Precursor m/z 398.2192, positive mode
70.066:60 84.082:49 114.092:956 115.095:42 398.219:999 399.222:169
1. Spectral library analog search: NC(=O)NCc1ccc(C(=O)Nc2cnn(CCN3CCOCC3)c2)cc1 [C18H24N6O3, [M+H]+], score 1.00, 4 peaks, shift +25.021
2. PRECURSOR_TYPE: [M+H]+
3. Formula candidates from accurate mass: C21H27N5O3 (+1.3 ppm), C14H32N5O6P (+7.3 ppm), C18H37ClNO4P (-7.4 ppm); 53 CHNOPSFCl formulas within 10 ppm
4. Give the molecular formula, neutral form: C21H27N5O3
5. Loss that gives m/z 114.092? C15H16N4O2
6. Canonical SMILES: C(Cn1cc(NC(=O)c2ccc(NC(=O)C3CC3C)cc2)cn1)N1CCOCC1
7. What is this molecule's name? 4-(2-methylcyclopropaneamido)-N-{1-[2-(morpholin-4-yl)ethyl]-1H-pyrazol-4-yl}benzamide
8. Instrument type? Bruker timsTOF Pro 2
9. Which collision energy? stepped 20/40/60 eV
10. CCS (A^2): 215.4
